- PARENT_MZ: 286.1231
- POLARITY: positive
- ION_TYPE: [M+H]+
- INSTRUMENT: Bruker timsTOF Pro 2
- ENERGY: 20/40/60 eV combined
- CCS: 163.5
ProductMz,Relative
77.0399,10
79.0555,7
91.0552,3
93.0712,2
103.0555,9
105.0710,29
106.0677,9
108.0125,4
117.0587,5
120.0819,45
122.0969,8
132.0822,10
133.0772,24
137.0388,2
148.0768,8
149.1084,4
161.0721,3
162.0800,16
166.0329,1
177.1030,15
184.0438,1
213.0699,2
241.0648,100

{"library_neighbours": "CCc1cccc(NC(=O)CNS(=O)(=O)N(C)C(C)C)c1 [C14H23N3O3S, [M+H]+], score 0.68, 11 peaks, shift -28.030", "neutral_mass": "285.1147", "candidate_formulas": "C20H15NO (+1.6 ppm), C12H16F5NO (+2.2 ppm), C12H19N3O3S (+3.9 ppm); 29 CHNOPSFCl formulas within 10 ppm", "formula": "C12H19N3O3S", "precursor_ion": "C12H20N3O3S+", "fragments": "241.0648 C10H13N2O3S+, 120.0819 C8H10N+, 105.0710 C8H9+", "neutral_losses": "C2H7N (dimethylamine or ethylamine) to 241.0648", "smiles": "Cc1cccc(C)c1NC(=O)CNS(=O)(=O)N(C)C"}
